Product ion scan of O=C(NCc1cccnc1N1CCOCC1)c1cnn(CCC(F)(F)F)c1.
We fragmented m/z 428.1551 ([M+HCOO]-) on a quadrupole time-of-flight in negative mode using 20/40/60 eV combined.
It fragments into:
# m/z,Intensity (%),annotation
110.036,2,C4H4N3O-
163.049,2,C6H6F3N2-
286.132,49,
362.143,3,C17H18F2N5O2-
382.150,100,C17H19F3N5O2-
428.155,3,
